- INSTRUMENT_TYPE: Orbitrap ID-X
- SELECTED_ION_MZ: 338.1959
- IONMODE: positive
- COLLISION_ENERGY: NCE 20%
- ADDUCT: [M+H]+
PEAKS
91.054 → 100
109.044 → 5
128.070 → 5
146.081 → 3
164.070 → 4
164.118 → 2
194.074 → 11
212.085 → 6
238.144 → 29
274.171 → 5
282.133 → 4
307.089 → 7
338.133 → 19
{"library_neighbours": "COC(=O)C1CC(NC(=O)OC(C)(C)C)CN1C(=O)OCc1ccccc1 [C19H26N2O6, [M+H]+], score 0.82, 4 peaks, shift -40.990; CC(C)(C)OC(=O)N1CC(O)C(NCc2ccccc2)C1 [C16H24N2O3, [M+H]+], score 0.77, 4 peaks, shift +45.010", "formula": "C18H27NO5", "fragments": "282.133 C14H20NO5+; 238.144 C13H20NO3+; 164.070 C9H10NO2+; 128.070 C6H10NO2+; 91.054 C7H7+"}
